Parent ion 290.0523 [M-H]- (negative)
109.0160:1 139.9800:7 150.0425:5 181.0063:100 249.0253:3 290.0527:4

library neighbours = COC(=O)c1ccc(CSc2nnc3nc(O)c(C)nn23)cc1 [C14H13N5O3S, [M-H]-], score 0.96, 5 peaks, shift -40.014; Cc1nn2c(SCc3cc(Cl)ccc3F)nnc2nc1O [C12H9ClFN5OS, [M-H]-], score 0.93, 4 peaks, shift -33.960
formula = C12H10FN5OS
fragments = 181.0063 C5H3N5OS-; 150.0425 C5H4N5O-
smiles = Cc1nn2c(SCc3cccc(F)c3)nnc2nc1O
instrument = Bruker timsTOF Pro 2
collision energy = 20 eV
ccs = 164.2
